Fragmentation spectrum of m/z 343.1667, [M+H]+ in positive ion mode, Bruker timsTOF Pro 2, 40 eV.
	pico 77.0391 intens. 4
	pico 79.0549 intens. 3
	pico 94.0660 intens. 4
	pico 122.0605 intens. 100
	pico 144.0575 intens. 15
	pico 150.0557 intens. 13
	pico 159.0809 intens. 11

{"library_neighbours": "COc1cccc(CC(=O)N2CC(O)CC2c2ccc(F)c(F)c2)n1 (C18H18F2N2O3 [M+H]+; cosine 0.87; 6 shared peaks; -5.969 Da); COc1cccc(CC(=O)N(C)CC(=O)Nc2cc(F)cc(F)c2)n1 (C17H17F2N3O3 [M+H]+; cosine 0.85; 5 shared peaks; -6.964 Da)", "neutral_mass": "342.1580", "formula": "C19H22N2O4", "diagnostic_ions": "77.0391 = phenyl", "smiles": "COc1cccc(C2CC(O)CN2C(=O)Cc2cccc(OC)n2)c1", "name": "1-[4-hydroxy-2-(3-methoxyphenyl)pyrrolidin-1-yl]-2-(6-methoxypyridin-2-yl)ethan-1-one"}
